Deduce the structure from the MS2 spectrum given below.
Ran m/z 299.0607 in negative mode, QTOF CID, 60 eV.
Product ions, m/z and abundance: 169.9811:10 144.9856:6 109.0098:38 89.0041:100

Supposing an [M-H]- ion, M works out to 299.0607 + 1.0073 = 300.0680 Da.
Formula: C13H14ClFN2O3, +0.9 ppm, RDBE 7 (one of 52 candidates at 10 ppm).
Taking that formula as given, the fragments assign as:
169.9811 C7H2ClFNO-, loss of C6H11NO2
109.0098 C6H2FO-, loss of C7H11ClN2O2
Possible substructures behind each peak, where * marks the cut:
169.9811 *NC(=O)c1cc(F)cc(Cl)c1*
109.0098 *c1cc(F)cc(*)c1O
The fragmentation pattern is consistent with CN1CCCC(NC(=O)c2cc(F)cc(Cl)c2O)C1=O, formula C13H14ClFN2O3.
